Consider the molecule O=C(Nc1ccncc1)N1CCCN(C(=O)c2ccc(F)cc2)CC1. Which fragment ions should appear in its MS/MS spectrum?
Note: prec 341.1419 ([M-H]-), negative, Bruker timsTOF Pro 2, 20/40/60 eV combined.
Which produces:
**abundant (over 30%)** 138.0365 [C7H5FNO-]	221.1097 [C12H14FN2O-]
**less abundant (5 to 30%)** 95.0311 [C6H4F-]	341.1425 [C18H18FN4O2-]
Collision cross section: 178.8
